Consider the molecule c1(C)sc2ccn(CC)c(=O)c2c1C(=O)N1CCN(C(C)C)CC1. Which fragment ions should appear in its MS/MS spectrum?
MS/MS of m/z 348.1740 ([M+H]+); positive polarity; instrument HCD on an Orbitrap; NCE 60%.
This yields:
164.0162 13 C8H6NOS+; 176.0164 4 C9H6NOS+; 192.0111 16 C9H6NO2S+; 192.0473 5 C10H10NOS+; 210.0218 13; 220.0425 100 C11H10NO2S+; 238.0531 29
